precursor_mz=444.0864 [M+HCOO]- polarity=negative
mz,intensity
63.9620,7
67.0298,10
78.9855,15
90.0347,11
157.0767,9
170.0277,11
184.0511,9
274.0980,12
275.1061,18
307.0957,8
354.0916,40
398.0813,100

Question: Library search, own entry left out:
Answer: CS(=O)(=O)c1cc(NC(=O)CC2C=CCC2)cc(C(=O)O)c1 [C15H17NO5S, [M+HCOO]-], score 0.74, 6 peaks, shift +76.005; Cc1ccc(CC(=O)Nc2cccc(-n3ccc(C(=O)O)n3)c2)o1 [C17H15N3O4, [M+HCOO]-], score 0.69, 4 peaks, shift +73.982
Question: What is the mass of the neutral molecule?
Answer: 399.0889
Question: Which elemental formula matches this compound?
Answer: C19H17N3O5S
Question: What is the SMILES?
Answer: CS(=O)(=O)c1cc(NC(=O)c2ccc(Cn3cccn3)cc2)cc(C(=O)O)c1
Question: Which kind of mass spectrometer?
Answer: Orbitrap ID-X, MSn scans merged into one pseudo-MS2
Question: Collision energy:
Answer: merged NCE 15/20/40/60
